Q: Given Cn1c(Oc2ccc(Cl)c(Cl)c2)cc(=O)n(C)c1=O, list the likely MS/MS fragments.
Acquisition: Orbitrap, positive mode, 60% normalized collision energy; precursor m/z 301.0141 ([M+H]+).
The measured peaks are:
72.044 (21), 82.028 (100), 108.984 (11, C6H2Cl+), 157.061 (35, C6H9N2O3+), 172.967 (58), 173.987 (15), 201.982 (13), 301.015 (19, C12H11Cl2N2O3+)
